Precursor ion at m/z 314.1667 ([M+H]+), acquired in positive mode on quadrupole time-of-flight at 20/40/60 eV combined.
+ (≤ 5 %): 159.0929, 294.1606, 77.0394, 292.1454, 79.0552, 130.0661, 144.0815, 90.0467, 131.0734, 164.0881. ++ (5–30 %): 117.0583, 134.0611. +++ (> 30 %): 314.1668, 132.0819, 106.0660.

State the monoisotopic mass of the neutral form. 313.1590
Assign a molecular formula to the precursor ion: C18H21FN3O+
Fragmentation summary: 294.1606 C18H20N3O+; 134.0611 C8H8NO+
Which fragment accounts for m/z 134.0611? C8H8NO+
What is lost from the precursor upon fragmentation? FH (hydrogen fluoride) to 294.1606
Write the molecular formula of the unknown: C18H20FN3O
Double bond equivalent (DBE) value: 10
Structural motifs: amide; tertiary amine; benzene ring; pyridine; piperidine
Output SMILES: NC(=O)c1ccc(CN2CCC(F)(c3ccccn3)CC2)cc1
What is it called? 4-{[4-fluoro-4-(pyridin-2-yl)piperidin-1-yl]methyl}benzamide
